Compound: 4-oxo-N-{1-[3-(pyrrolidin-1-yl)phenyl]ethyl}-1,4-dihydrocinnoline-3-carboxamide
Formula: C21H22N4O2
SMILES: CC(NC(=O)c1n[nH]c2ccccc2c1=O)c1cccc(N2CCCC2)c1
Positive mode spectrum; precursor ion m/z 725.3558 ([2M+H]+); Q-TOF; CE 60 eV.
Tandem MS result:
132.0793 4 C9H10N+
173.0342 9 C9H5N2O2+
174.1278 100 C12H16N+
190.0602 29 C9H8N3O2+
Collision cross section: 270.0
